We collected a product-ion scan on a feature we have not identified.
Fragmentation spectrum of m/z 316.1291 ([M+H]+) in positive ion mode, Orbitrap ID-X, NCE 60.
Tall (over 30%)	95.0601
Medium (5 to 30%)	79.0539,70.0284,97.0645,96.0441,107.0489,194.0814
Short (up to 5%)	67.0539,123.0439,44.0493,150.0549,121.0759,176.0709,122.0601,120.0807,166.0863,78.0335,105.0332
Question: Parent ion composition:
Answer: C16H18N3O4+
Question: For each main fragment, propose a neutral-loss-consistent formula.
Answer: 194.0814 C10H12NO3+, 107.0489 C7H7O+, 97.0645 C6H9O+, 96.0441 C5H6NO+, 95.0601 C5H7N2+, 79.0539 C6H7+, 70.0284 C3H4NO+, 67.0539 C5H7+
Question: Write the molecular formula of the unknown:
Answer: C16H17N3O4
Question: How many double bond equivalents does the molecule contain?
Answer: 10
Question: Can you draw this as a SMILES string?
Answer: CC(C(=O)Nc1ccncc1)N1C(=O)C2C3CCC(O3)C2C1=O
